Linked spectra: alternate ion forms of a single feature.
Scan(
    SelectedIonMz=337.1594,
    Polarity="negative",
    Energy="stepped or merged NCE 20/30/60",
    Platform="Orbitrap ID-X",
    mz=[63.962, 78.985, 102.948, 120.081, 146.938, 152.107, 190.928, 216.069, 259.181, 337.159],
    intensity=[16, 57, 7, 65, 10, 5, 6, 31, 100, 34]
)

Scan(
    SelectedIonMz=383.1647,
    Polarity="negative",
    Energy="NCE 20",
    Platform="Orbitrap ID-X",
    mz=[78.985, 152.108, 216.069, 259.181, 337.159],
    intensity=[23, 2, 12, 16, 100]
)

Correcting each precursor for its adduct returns 338.1667 from 337.1594 as [M-H]-, 338.1665 from 383.1647 as [M+HCOO]-.
What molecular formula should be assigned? C17H26N2O3S. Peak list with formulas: from the [M+HCOO]- precursor, 337.159 C17H25N2O3S-; 259.181 C16H23N2O-; 216.069 C9H14NO3S-; 78.985 CH3O2S-. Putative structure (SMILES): C1CCCC(N(CC(=O)Nc2cc(C)ccc2C)S(C)(=O)=O)C1.
